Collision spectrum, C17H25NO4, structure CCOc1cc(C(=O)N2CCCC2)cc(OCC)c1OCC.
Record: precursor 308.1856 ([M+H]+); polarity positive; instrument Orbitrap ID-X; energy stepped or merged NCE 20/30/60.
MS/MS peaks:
55.054, 693 C4H7+ / 98.060, 999 C5H8NO+ / 122.060, 60 / 123.044, 86 / 153.019, 149 / 181.050, 101
181.086, 90 C10H13O3+ / 209.081, 95 C11H13O4+ / 237.112, 281 C13H17O4+ / 290.175, 52 C17H24NO3+ / 308.185, 866 C17H26NO4+
